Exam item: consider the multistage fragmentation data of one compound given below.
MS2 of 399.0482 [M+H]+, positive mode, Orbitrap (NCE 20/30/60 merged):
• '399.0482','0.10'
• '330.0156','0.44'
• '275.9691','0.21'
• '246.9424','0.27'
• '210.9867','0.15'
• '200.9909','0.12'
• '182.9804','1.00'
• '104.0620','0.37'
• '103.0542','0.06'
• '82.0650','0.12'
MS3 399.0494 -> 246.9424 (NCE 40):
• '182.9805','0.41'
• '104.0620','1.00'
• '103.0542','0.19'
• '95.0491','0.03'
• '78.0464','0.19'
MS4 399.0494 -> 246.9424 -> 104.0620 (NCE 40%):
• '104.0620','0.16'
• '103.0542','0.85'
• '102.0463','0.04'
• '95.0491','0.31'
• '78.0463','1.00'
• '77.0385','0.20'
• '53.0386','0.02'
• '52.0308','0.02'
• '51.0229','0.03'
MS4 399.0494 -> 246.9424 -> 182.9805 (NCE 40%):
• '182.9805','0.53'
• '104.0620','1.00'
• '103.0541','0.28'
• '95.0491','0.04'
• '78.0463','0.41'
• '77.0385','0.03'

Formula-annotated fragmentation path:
C15H20BrN4O2S+ -(C7H12N4)-> C8H8BrO2S+ -(BrO2S)-> C8H8+
C15H20BrN4O2S+ -(C7H12N4)-> C8H8BrO2S+ -(O2S)-> C8H8Br+
Question: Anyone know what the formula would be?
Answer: C15H19BrN4O2S
Question: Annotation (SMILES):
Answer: Cc1cc(Br)cc(C)c1S(=O)(=O)N1CCCC(n2cncn2)C1
